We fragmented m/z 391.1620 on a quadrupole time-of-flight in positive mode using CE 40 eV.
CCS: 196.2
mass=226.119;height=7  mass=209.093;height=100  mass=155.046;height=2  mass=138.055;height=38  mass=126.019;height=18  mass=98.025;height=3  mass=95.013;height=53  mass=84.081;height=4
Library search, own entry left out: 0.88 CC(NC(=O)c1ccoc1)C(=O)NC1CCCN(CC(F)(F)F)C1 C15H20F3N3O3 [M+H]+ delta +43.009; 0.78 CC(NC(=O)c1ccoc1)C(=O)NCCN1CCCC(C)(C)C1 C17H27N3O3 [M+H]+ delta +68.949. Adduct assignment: [M+H]+. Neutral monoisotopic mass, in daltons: 390.1539. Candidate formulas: C17H28FN2O3PS (+1.3 ppm), C18H22N4O6 (+2.0 ppm), C24H23FN2S (-4.8 ppm); 120 CHNOPSFCl formulas within 10 ppm. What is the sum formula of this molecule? C18H22N4O6. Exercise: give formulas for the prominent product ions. 226.119 C10H16N3O3+; 209.093 C10H13N2O3+; 138.055 C7H8NO2+; 126.019 C5H4NO3+; 95.013 C5H3O2+; 84.081 C5H10N+. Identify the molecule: (2S)-2-[(furan-2-yl)formamido]-N-{[1-(3-methoxy-1,2-oxazole-5-carbonyl)pyrrolidin-2-yl]methyl}propanamide. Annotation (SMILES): COc1cc(C(=O)N2CCCC2CNC(=O)C(C)NC(=O)c2ccco2)on1.
